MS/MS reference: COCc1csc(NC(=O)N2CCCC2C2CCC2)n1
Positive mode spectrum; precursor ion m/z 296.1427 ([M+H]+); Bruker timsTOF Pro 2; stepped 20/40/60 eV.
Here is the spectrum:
67.054,23 (C5H7+)
79.054,9 (C6H7+)
80.052,4
81.070,12 (C6H9+)
86.060,5 (C4H8NO+)
96.081,11 (C6H10N+)
107.086,5 (C8H11+)
109.089,4 (C7H11N+)
109.101,22 (C8H13+)
110.099,8 (C7H12N+)
113.017,6 (C4H5N2S+)
124.113,15 (C8H14N+)
126.128,11 (C8H16N+)
134.097,10 (C9H12N+)
138.996,19 (C5H3N2OS+)
152.108,100 (C9H14NO+)
171.023,8
264.117,67 (C13H18N3OS+)
296.143,15 (C14H22N3O2S+)
Collision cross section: 170.1
